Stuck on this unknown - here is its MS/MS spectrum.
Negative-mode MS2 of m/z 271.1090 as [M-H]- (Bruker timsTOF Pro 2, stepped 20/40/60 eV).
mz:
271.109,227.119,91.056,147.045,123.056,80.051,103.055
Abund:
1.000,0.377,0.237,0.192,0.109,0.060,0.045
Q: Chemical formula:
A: C15H16N2O3
Q: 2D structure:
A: Cn1cccc1C(=O)NC(Cc1ccccc1)C(=O)O
